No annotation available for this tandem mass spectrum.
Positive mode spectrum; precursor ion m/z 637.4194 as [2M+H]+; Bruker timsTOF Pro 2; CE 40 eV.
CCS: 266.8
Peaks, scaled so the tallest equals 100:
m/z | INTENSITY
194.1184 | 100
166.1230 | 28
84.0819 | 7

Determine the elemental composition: C17H26N4O2
Candidate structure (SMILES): CCCc1cc(NC(=O)C2CCCCN2C(=O)C2CC2C)n[nH]1
